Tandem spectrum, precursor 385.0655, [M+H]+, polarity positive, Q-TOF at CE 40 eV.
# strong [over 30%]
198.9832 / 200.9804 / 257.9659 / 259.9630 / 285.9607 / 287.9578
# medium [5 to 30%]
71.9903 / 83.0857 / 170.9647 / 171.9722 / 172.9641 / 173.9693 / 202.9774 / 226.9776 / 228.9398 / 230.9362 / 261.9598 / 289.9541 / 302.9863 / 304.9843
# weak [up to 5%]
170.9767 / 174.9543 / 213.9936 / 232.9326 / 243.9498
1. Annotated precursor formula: C16H19Cl2N4OS+
2. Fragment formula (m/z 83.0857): C6H11+
3. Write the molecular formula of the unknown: C16H18Cl2N4OS
4. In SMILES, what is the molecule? NC(=O)CSc1nnc(-c2ccc(Cl)cc2Cl)n1C1CCCCC1
